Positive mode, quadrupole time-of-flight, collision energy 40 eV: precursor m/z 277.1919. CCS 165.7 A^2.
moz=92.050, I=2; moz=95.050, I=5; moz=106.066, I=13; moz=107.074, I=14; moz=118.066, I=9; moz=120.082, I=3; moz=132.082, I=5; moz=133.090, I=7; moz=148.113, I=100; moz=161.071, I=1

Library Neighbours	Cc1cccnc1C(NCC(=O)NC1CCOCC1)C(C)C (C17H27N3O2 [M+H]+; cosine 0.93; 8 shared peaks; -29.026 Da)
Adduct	[M+H]+
Formula	C16H24N2O2
Fragments	148.113 C10H14N+, 133.090 C9H11N+, 107.074 C7H9N+, 106.066 C7H8N+, 95.050 C6H7O+
Groups	amide, alcohol, pyridine
Smiles	Cc1cccnc1C(NC(=O)C1CC(C)(O)C1)C(C)C
